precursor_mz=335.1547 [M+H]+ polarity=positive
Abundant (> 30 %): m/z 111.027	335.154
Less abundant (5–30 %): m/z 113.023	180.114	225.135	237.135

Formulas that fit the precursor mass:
C16H22N4O2S (+3.2 ppm), C13H26ClF3N2S (+5.1 ppm), C15H21F3N2O3 (-9.0 ppm); 52 CHNOPSFCl formulas within 10 ppm
Predicted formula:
C16H22N4O2S
Which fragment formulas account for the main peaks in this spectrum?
237.135 C11H17N4O2+; 225.135 C10H17N4O2+; 180.114 C9H14N3O+; 111.027 C6H7S+
The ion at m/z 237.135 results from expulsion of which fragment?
C5H6S
SMILES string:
Cc1ccc(CNC(=O)CN2CCOC(Cn3cccn3)C2)s1
Instrument:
Bruker timsTOF Pro 2
Collision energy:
20 eV
Collision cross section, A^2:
179.4
